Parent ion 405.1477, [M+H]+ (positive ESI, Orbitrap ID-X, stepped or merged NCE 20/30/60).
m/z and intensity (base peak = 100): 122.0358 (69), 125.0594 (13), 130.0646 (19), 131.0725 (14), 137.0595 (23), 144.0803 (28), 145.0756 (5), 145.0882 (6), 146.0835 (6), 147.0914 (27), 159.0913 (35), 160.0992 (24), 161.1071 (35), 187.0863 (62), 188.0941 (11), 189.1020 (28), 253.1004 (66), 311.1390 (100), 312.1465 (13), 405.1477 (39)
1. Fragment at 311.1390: C18H19N2O3+
2. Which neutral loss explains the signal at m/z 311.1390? C2H6O2S
3. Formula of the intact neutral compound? C20H24N2O5S
4. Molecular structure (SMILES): CCS(=O)(=O)N1CCCc2cc(NC(=O)COc3ccccc3OC)ccc21
